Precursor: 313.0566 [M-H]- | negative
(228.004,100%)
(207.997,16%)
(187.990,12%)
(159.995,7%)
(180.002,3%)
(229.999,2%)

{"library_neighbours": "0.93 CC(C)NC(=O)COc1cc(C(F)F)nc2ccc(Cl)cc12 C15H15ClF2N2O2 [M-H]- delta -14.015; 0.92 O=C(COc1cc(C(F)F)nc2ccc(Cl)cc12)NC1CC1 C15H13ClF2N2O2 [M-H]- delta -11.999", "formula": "C14H13ClF2N2O2", "fragments": "228.004 C10H5ClF2NO-; 207.997 C10H4ClFNO-; 187.990 C10H3ClNO-", "groups": "amide; benzene ring; pyridine; aryl chloride", "smiles": "CCNC(=O)COc1cc(C(F)F)nc2ccc(Cl)cc12", "instrument": "Bruker timsTOF Pro 2", "collision_energy": "40 eV", "ccs": "162.9"}
